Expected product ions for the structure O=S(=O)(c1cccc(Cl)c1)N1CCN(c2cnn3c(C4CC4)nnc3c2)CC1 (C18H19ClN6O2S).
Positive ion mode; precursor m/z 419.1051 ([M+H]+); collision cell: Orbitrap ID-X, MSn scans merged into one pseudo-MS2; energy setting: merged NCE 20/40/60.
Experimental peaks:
[419.1047] 999; [243.1351] 216; [216.1243] 315; [202.1085] 443; [189.1006] 134; [188.0929] 606; [174.0899] 162; [161.0820] 49; [148.0741] 58; [134.0711] 126; [68.0494] 50; [66.0337] 78
